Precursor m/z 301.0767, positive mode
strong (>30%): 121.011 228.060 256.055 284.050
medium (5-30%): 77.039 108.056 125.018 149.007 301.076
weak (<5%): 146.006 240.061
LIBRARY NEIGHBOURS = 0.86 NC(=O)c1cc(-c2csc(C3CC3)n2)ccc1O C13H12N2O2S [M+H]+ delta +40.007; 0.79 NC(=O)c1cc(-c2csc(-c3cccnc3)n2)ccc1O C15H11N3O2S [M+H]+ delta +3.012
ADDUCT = [M+H]+
CANDIDATE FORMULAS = C14H12N4O2S (+4.4 ppm), C17H14FO2P (-7.1 ppm), C10H15ClF6O (-7.1 ppm); 57 CHNOPSFCl formulas within 10 ppm
FORMULA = C14H12N4O2S
PRECURSOR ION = C14H13N4O2S+
FRAGMENTS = 284.050 C14H10N3O2S+; 256.055 C13H10N3OS+; 228.060 C12H10N3S+
DIAGNOSTIC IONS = 77.039 = phenyl
SMILES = Cn1cc(-c2nc(-c3ccc(O)c(C(N)=O)c3)cs2)cn1
INSTRUMENT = Bruker timsTOF Pro 2
COLLISION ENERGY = 20/40/60 eV combined
CCS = 243.7
